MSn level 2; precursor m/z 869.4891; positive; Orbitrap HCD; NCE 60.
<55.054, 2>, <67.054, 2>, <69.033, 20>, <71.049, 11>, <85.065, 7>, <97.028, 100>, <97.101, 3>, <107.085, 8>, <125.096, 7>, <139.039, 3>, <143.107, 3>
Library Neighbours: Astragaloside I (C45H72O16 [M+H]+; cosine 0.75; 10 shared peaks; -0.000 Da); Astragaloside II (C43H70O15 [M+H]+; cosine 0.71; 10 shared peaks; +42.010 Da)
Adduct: [M+H]+
Formula: C45H72O16
Fragments: 143.107 C8H15O2+, 139.039 C7H7O3+, 125.096 C8H13O+, 107.085 C8H11+, 97.028 C5H5O2+, 85.065 C5H9O+, 71.049 C4H7O+, 69.033 C4H5O+
Class: Steroids and steroid derivatives / Steroidal glycosides
Name: Isoastragaloside I
Smiles: CC(=O)OC1COC(OC2CCC34CC35CCC3(C)C(C6(C)CCC(C(C)(C)O)O6)C(O)CC3(C)C5CC(OC3OC(CO)C(O)C(O)C3O)C4C2(C)C)C(OC(C)=O)C1O
Reported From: Astragalus mongholicus, Astragalus membranaceus, Astragalus spinosus
